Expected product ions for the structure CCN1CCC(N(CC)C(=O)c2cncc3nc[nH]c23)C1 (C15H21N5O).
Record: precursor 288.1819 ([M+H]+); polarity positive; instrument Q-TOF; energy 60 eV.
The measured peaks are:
m/z (Th) | abundance
64.019 | 40
70.066 | 108
91.030 | 333
95.024 | 111
98.097 | 122
118.040 | 1000
136.052 | 43
146.035 | 157
